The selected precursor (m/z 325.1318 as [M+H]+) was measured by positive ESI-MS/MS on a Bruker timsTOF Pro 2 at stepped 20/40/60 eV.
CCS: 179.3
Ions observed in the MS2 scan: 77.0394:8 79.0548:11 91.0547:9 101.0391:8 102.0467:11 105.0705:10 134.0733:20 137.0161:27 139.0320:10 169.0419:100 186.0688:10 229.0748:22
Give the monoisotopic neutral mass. 324.1241
Which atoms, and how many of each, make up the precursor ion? C16H22ClN2O3+
Product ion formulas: 229.0748 C10H14ClN2O2+; 169.0419 C9H10ClO+; 137.0161 C8H6Cl+
Which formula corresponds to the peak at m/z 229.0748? C10H14ClN2O2+
Identify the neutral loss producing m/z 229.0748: C6H8O
Identify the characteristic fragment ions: 91.0547 = benzyl/tropylium; 77.0394 = phenyl
Composition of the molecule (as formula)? C16H21ClN2O3
Degrees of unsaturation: 7
Functional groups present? alcohol; methoxy; urea; benzene ring; aryl chloride
Output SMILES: COCC(NC(=O)NC1C=CC(CO)C1)c1ccc(Cl)cc1
